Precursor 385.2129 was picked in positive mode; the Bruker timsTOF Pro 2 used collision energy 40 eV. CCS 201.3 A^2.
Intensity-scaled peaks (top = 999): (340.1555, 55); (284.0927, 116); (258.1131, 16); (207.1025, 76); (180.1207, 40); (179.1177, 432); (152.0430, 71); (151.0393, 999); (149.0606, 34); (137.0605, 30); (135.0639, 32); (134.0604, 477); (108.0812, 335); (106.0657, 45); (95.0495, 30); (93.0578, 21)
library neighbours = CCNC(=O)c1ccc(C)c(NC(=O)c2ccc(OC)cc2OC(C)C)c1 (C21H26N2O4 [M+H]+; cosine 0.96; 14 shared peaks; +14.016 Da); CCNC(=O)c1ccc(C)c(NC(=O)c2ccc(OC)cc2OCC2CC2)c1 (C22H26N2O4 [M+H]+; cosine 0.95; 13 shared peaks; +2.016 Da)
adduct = [M+H]+
formula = C22H28N2O4
precursor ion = C22H29N2O4+
neutral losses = C2H7N (dimethylamine or ethylamine) to 340.1555
smiles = CCNC(=O)c1ccc(C)c(NC(=O)c2ccc(OC)cc2OCC(C)C)c1
